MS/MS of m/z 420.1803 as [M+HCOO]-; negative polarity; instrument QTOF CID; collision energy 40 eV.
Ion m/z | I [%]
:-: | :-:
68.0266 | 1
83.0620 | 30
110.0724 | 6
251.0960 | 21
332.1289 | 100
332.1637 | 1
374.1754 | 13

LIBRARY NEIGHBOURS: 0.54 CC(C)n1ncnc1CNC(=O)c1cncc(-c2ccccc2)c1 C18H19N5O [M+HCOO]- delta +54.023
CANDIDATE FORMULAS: C19H26ClN5O (-1.3 ppm), C11H28Cl2FN9 (-2.1 ppm), C16H26FN3O6 (+4.1 ppm); 68 CHNOPSFCl formulas within 10 ppm
FORMULA: C19H26ClN5O
SMILES: CC1CCCCN1C(=O)c1ccc(NCc2ncnn2C(C)C)cc1Cl
NAME: 3-chloro-4-(2-methylpiperidine-1-carbonyl)-N-{[1-(propan-2-yl)-1H-1,2,4-triazol-5-yl]methyl}aniline
